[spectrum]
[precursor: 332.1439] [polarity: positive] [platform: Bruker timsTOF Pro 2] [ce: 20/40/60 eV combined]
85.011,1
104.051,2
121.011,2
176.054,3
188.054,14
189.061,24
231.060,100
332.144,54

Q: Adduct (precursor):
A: [M+H]+
Q: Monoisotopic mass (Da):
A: 331.1354
Q: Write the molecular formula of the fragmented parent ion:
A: C17H22N3O2S+
Q: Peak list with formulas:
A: 231.060 C12H11N2OS+; 189.061 C11H11NS+; 188.054 C11H10NS+
Q: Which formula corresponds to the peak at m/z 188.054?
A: C11H10NS+
Q: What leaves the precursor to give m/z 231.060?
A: C5H11NO
Q: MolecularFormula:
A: C17H21N3O2S
Q: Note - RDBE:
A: 9
Q: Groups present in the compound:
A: urea, benzene ring, morpholine, thiazole
Q: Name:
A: 2-methyl-N-[(4-methyl-2-phenyl-1,3-thiazol-5-yl)methyl]morpholine-4-carboxamide
Q: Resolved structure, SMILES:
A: Cc1nc(-c2ccccc2)sc1CNC(=O)N1CCOC(C)C1
